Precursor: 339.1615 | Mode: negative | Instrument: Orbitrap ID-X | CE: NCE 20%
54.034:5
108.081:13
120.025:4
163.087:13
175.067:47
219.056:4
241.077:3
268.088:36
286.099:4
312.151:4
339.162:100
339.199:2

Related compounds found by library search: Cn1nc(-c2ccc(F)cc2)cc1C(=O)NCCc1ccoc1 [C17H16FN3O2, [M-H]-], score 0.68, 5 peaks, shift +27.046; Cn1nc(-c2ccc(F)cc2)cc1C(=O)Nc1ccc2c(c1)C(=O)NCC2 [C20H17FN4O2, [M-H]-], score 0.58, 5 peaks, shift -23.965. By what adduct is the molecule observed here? [M-H]-. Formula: C19H21FN4O. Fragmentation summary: 312.151 C18H19FN3O-, 286.099 C18H12N3O-, 219.056 C14H7N2O-, 175.067 C10H8FN2-, 163.087 C9H11N2O-, 108.081 C7H10N-, 54.034 C3H4N-. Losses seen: CHN (hydrogen cyanide) to 312.151. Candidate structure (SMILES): Cn1nc(-c2ccc(F)cc2)cc1C(=O)NCC#CCN1CCCC1.
